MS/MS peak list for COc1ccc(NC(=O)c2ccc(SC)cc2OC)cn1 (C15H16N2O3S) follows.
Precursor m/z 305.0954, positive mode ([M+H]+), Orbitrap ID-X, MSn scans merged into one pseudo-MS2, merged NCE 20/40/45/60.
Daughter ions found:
# tall (above 30% of base peak)
181.032 305.095
# medium (5-30%)
138.013 151.050 94.995 167.016 166.008 124.063 44.979 79.054 122.990 123.055 95.060
# short (below 5%)
136.027 290.072 110.018
